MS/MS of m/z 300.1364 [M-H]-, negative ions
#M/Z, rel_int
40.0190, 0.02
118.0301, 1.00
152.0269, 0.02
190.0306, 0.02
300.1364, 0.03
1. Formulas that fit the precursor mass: C11H22F3N3OS (+0.4 ppm), C16H19N3O3 (+3.4 ppm), C14H16FN7 (-4.8 ppm); 14 CHNOPSFCl formulas within 5 ppm
2. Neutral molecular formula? C16H19N3O3
3. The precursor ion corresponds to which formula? C16H18N3O3-
4. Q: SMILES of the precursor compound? CC1(C)CC(NC(=O)c2cc(-c3ccccc3O)n[nH]2)CO1
5. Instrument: Orbitrap ID-X
6. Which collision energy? 45% (normalized)
